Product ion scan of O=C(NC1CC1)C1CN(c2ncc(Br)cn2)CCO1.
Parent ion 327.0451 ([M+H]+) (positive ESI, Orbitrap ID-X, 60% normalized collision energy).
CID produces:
[58.065, 7], [68.049, 3], [69.033, 3], [107.048, 3], [173.966, 7], [185.966, 100], [197.966, 6], [199.982, 4], [212.990, 3], [213.998, 56], [223.982, 24], [241.993, 30]
